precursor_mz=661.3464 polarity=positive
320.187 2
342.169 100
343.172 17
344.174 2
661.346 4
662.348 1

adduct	[2M+Na]+
neutral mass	319.1784
formula	C18H25NO4
fragments	342.169 C18H25NNaO4+
instrument	Bruker timsTOF Pro 2
collision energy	20 eV
ccs	252.9
